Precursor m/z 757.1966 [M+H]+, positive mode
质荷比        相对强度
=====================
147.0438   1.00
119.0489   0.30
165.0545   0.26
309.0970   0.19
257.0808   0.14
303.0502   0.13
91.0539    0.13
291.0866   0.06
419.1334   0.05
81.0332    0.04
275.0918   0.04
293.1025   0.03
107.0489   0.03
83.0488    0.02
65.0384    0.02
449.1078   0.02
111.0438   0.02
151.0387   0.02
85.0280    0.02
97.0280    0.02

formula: C36H36O18
fragments: 165.0545 C9H9O3+; 147.0438 C9H7O2+; 119.0489 C8H7O+
diagnostic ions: 147.0438 = coumaroyl acylium; 91.0539 = benzyl/tropylium
class: Phenylpropanoids and polyketides > Flavonoids
smiles: CC1OC(Oc2c(-c3ccc(O)c(O)c3)oc3cc(O)cc(O)c3c2=O)C(OC2OC(COC(=O)C=Cc3ccc(O)cc3)C(O)C(O)C2O)C(O)C1O
name: Quercetin 3-O-[2''-O-(6'''-O-p-coumaroyl)-b-D-glucopyranosyl]-a-L-rhamnopyranoside
reported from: Ginkgo biloba
instrument: Orbitrap ID-X
collision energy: stepped or merged NCE 15/20/60
